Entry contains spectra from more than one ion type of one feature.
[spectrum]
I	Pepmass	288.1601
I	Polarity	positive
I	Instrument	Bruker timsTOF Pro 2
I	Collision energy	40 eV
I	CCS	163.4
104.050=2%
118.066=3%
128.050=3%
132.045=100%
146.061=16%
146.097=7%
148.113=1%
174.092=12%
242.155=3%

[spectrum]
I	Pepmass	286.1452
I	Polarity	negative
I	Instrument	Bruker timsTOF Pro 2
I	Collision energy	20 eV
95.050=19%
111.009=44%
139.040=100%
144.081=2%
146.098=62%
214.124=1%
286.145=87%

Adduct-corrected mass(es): 287.1528 from 288.1601 as [M+H]+, 287.1525 from 286.1452 as [M-H]-.
FORMULA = C17H21NO3
FRAGMENTS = from the [M+H]+ precursor, 174.092 C11H12NO+; 146.097 C10H12N+; 146.061 C9H8NO+; 132.045 C8H6NO+; 118.066 C8H8N+
SMILES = c12ccccc1N(C(=O)CC1(C(=O)O)CCC1)CCCC2
